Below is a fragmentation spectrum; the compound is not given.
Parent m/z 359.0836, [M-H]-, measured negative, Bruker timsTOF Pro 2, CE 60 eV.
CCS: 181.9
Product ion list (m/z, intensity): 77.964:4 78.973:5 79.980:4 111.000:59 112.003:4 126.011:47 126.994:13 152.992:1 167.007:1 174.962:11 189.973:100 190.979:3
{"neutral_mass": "360.0911", "fragments": "189.973 C6H5ClNO2S-, 174.962 C6H4ClO2S-, 111.000 C6H4Cl-, 79.980 H2NO2S-, 77.964 NO2S-", "formula": "C15H21ClN2O4S", "rdbe": "6", "groups": "amide, alcohol, sulfonamide, benzene ring, aryl chloride", "smiles": "N(C(C)C(=O)NC(C)C1(CO)CC1)S(=O)(=O)c1ccc(Cl)cc1"}
